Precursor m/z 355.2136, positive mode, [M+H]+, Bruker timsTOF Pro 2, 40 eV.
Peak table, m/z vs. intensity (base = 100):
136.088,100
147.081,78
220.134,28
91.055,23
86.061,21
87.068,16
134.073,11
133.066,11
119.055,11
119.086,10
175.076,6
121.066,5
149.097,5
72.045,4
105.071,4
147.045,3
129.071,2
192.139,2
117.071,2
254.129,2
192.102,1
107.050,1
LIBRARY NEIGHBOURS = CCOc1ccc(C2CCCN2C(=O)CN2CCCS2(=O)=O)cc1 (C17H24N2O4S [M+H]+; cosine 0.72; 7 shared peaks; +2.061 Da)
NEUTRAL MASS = 354.2056
FORMULA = C20H26N4O2
FRAGMENTS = 220.134 C13H18NO2+, 147.081 C10H11O+, 136.088 C7H10N3+, 134.073 C7H8N3+, 133.066 C9H9O+, 119.086 C9H11+, 91.055 C7H7+, 86.061 C4H8NO+
DIAGNOSTIC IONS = 91.055 = benzyl/tropylium
SMILES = CCC(Nc1ccnc(C2CC2)n1)c1ccccc1OCC(=O)N(C)C
